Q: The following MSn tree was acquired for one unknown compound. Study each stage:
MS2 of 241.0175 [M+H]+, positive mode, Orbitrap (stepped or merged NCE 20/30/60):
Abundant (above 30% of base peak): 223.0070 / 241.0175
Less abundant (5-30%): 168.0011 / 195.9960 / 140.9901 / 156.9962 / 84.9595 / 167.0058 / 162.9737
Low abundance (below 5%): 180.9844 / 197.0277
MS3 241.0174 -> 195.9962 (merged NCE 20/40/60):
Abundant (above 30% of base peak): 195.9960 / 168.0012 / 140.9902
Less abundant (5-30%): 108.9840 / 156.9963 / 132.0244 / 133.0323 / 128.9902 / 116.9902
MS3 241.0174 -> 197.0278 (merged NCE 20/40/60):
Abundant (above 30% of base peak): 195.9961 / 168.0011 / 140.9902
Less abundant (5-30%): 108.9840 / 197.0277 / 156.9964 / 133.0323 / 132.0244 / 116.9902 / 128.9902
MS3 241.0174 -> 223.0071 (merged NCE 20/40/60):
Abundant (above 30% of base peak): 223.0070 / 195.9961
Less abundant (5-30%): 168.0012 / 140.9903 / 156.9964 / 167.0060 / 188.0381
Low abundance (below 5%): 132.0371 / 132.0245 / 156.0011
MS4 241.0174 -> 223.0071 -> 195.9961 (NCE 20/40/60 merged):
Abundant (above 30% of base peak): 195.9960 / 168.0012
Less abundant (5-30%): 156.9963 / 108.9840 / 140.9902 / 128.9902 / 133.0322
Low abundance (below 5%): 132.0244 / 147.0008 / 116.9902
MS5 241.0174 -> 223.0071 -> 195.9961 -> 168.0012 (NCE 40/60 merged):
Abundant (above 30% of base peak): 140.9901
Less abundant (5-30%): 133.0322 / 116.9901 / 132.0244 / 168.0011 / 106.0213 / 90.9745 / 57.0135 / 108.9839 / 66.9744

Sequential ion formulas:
C10H7ClFN2O2+ -(CH3NO)-> C9H4ClFNO+
C10H7ClFN2O2+ -(CO2)-> C9H7ClFN2+
C10H7ClFN2O2+ -(H2O)-> C10H5ClFN2O+ -(CHN)-> C9H4ClFNO+ -(CO)-> C8H4ClFN+
Elemental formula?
C10H6ClFN2O2
Any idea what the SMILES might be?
O=C(O)c1cn[nH]c1-c1ccc(F)c(Cl)c1
